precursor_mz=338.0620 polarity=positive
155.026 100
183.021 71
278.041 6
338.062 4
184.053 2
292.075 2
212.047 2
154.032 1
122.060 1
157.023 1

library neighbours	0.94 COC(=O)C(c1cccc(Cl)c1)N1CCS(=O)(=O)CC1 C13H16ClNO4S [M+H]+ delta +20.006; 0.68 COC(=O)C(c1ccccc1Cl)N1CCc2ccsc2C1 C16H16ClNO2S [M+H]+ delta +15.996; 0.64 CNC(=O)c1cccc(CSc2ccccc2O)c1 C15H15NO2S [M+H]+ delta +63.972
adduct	[M+H]+
candidate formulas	C9H22Cl2N3O2PS (0.0 ppm), C9H16ClN7OS2 (+0.3 ppm), C13H17ClFNO4S (-1.1 ppm), C16H16ClNO3S (+2.3 ppm), C17H9ClFN5 (+5.0 ppm); 49 CHNOPSFCl formulas within 5 ppm
formula	C16H16ClNO3S
class	Organic acids and derivatives > Carboxylic acids and derivatives > Amino acids, peptides, and analogues
groups	ester, methoxy, tertiary amine, thioether, benzene ring, aryl chloride
smiles	COC(=O)C(c1ccccc1Cl)N1CCC2SC(=O)C=C2C1
name	clopidogrel thiolactone
instrument	Orbitrap ID-X
collision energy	NCE 30%
